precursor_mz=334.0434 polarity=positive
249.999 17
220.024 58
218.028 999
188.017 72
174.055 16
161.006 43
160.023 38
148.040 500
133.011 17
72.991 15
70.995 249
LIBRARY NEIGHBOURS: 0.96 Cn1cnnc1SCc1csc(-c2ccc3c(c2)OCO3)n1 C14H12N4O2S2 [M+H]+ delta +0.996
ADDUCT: [M+H]+
NEUTRAL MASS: 333.0354
FORMULA: C13H11N5O2S2
RDBE: 11
GROUPS: thioether; benzene ring; thiazole
SMILES: Nc1nnc(SCc2csc(-c3ccc4c(c3)OCO4)n2)[nH]1
INSTRUMENT: Bruker timsTOF Pro 2
COLLISION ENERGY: 40 eV
CCS: 171.6
